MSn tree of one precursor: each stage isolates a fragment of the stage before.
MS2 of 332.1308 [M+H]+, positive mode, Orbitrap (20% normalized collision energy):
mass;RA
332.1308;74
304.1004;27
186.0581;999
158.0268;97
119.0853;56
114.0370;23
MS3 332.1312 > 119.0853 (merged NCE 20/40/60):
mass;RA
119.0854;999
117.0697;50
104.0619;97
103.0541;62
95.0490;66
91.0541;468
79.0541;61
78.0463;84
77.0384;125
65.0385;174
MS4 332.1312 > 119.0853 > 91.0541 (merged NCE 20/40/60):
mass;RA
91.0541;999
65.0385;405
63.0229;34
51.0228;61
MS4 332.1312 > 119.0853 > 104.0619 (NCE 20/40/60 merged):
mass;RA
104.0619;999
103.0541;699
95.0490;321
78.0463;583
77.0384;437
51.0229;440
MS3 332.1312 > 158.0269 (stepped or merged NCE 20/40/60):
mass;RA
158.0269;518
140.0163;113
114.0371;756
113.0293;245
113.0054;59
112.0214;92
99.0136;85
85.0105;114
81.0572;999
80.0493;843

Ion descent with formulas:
C18H22NO3S+ -(C9H11NO3S)-> C9H11+ -(C2H4)-> C7H7+
C18H22NO3S+ -(C9H11NO3S)-> C9H11+ -(CH3)-> C8H8+
C18H22NO3S+ -(C12H14O)-> C6H8NO2S+
Question: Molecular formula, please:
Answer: C18H21NO3S
Question: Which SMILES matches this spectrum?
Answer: c1(C)cc(CC(=O)Nc2cc(C)c(C(=O)OCC)s2)ccc1C
